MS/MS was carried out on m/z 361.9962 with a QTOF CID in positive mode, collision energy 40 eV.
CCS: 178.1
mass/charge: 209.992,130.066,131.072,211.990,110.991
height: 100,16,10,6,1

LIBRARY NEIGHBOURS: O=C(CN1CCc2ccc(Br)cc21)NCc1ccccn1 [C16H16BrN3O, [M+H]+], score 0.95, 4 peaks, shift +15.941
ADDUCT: [M+H]+
FORMULA: C15H12BrN3OS
GROUPS: aniline nitrogen; benzene ring; thiophene; aryl bromide
SMILES: Brc1ccc2c(c1)N(Cc1nnc(-c3cccs3)o1)CC2
